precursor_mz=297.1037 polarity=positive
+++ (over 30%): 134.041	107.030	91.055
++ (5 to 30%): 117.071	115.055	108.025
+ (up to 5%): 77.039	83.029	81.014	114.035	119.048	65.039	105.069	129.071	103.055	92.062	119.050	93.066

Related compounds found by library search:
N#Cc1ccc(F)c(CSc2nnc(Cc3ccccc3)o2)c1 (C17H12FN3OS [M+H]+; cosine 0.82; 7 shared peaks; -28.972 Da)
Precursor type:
[M+H]+
Provide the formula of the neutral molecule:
C17H13FN2O2
What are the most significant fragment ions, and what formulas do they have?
134.041 C8H5FN+, 107.030 C7H4F+, 91.055 C7H7+, 77.039 C6H5+
Inferred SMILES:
N#Cc1ccc(CNC(=O)C2COc3ccccc32)c(F)c1
Instrument:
Bruker timsTOF Pro 2
Which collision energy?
60 eV
Collision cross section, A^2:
171.7
